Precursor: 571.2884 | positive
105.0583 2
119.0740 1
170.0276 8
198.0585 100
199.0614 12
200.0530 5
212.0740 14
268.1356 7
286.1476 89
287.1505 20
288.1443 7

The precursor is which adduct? [2M+H]+
Formula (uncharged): C14H23NO3S
What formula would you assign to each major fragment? 286.1476 C14H24NO3S+; 268.1356 C14H22NO2S+; 212.0740 C10H14NO2S+; 198.0585 C9H12NO2S+; 170.0276 C7H8NO2S+
What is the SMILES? CCS(=O)(=O)c1ccc(NCC(O)C(C)(C)C)cc1
Instrument: Bruker timsTOF Pro 2
Collision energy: 20/40/60 eV combined
Collision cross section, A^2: 242.7
